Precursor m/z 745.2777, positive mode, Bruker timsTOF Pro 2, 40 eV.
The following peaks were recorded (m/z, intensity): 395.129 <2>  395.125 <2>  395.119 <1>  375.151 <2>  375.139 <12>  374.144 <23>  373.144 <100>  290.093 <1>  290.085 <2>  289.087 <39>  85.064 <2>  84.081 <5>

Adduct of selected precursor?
[2M+H]+
Neutral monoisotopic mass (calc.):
372.1355
What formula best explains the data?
C16H24N2O6S
DBE:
6
Compound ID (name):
methyl 5-{[1-(3-methylbutanoyl)piperidin-4-yl]sulfamoyl}furan-3-carboxylate
Suggested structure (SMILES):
COC(=O)c1coc(S(=O)(=O)NC2CCN(C(=O)CC(C)C)CC2)c1
